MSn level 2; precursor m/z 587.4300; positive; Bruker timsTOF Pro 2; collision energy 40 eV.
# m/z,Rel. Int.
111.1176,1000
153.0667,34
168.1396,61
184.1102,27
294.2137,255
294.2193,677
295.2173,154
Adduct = [2M+H]+
Formula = C16H27N3O2
Smiles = CCc1noc(C)c1NC(=O)N(C)C(C)C1CCCCC1
